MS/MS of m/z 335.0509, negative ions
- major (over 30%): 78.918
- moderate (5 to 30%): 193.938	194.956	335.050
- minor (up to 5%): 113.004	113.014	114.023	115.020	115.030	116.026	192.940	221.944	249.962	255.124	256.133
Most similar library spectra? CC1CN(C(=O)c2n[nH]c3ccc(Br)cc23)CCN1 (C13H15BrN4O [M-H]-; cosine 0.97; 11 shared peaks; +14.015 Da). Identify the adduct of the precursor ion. [M-H]-. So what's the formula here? C14H17BrN4O. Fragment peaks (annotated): 221.944 C8H3BrN2O-, 194.956 C7H4BrN2-, 78.918 Br-. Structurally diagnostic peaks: 78.918 = bromide. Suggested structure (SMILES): CC1CN(C(=O)c2n[nH]c3ccc(Br)cc23)CC(C)N1. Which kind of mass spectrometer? Bruker timsTOF Pro 2. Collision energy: 60 eV. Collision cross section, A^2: 173.1.
